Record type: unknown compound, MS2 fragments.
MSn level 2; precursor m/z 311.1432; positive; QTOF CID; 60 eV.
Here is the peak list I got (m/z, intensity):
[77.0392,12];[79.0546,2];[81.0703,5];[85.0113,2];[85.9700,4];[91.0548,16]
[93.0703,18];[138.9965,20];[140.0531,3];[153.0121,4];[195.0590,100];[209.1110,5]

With [M+H]+ as the ion type, we get M = 311.1432 - 1.0073 = 310.1359.
36 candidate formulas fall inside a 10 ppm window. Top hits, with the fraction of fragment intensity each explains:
C15H22N2O3S +2.6 ppm, 100%
C11H21F2N4O2P -3.5 ppm, 98%
C13H19FN6S -5.4 ppm, 96%
Fragment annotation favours C15H22N2O3S, with a +2.6 ppm error and RDBE of 6.
Annotated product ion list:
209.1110 C11H17N2S+, loss of C4H6O3
195.0590 C9H11N2OS+, loss of C6H12O2
153.0121 C6H5N2OS+, loss of C9H18O2
138.9965 C5H3N2OS+, loss of C10H20O2
Fragments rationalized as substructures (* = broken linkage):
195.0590 *C(=O)Nc1nc2c(s1)CCCCC2
The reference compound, CCOC(=O)C(C)(C)C(=O)Nc1nc2c(s1)CCCCC2, has the formula C15H22N2O3S.
